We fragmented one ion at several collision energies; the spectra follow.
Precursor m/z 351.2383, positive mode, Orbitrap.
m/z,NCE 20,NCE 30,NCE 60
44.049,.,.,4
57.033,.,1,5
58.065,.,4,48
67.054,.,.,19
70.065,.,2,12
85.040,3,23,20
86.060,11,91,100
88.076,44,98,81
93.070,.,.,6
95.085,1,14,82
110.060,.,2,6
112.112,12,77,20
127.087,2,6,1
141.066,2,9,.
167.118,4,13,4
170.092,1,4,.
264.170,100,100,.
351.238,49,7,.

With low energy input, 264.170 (C14H22N3O2+) is the prominent product ion; with high energy input, 86.060 (C4H8NO+) is.
Adduct	[M+H]+
Formula	C18H30N4O3
Smiles	CCc1onc(C)c1NC(=O)NCC1(N2CCOCC2)CCCCC1
